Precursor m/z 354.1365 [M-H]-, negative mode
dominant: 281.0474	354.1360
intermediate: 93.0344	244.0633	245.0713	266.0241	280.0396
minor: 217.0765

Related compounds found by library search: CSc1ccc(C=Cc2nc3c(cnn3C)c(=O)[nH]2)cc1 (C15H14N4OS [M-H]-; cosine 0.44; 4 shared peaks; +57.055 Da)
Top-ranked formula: C20H22ClN3O
Assigned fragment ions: 281.0474 C16H10ClN2O-; 245.0713 C16H9N2O-; 93.0344 C6H5O-
What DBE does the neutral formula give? 11
SMILES: CCN(CC)Cc1cc(Nc2ccnc3cc(Cl)ccc23)ccc1O
Assigned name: amodiaquine
Which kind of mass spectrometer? Orbitrap ID-X, MSn scans merged into one pseudo-MS2
CE: merged NCE 20/30/40/60
